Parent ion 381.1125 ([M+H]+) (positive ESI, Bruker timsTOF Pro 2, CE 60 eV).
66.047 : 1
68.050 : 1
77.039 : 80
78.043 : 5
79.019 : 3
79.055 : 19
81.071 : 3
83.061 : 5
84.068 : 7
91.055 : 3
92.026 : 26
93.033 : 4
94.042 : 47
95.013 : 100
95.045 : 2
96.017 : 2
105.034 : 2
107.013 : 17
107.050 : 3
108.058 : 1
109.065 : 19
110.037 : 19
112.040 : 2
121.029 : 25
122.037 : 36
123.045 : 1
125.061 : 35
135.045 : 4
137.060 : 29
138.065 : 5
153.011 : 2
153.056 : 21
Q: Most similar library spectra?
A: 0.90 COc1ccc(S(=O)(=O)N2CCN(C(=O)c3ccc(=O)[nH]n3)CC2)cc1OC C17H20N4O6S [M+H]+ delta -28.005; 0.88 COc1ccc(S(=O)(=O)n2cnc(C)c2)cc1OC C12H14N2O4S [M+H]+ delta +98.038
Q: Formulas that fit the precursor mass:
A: C22H17FO5 (-2.0 ppm), C17H20N2O6S (+2.7 ppm), C12H26FO8PS (-4.7 ppm); 160 CHNOPSFCl formulas within 10 ppm
Q: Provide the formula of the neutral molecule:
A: C17H20N2O6S
Q: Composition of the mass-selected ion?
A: C17H21N2O6S+
Q: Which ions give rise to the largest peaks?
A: 125.061 C7H9O2+; 122.037 C7H6O2+; 95.013 C5H3O2+; 94.042 C6H6O+; 77.039 C6H5+
Q: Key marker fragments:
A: 77.039 = phenyl
Q: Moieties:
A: amide, methoxy, sulfonamide, benzene ring, piperazine, furan
Q: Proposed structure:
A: COc1ccc(S(=O)(=O)N2CCN(C(=O)c3ccco3)CC2)cc1OC
